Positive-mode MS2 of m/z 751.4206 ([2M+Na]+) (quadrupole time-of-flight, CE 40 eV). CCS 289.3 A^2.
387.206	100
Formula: C23H28N2O2
Precursor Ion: C46H56N4NaO4+
Rdbe: 11
